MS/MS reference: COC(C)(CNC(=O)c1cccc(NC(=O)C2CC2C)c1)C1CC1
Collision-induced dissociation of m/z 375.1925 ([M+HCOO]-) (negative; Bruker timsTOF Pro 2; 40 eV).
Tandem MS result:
<pre>
92.050(4.0) [C6H6N-]
174.092(23.1) [C11H12NO-]
215.119(7.6) [C13H15N2O-]
247.145(30.1) [C14H19N2O2-]
297.160(25.0) [C18H21N2O2-]
329.187(100.0) [C19H25N2O3-]
</pre>
Ion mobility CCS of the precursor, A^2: 196.9
